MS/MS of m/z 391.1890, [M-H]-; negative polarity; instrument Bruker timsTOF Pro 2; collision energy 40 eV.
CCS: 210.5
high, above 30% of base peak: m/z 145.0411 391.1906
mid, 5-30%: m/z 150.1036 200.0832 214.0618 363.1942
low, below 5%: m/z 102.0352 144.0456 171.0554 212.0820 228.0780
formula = C21H24N6O2
smiles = n1c(C(C)C)cc(C)nc1N1CCN(C(=O)c2nc3ccccc3c(=O)[nH]2)CC1
